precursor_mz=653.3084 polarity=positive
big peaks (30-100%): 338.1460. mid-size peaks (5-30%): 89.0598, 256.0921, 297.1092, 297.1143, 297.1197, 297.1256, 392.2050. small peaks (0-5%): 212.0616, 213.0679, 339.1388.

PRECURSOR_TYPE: [2M+Na]+. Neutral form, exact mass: 315.1583. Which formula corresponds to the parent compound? C17H21N3O3. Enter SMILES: Cc1cc(C)cc(C(=O)NCC(=O)N(C)c2c(C)noc2C)c1. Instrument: Bruker timsTOF Pro 2. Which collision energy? 60 eV. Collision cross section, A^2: 261.7.
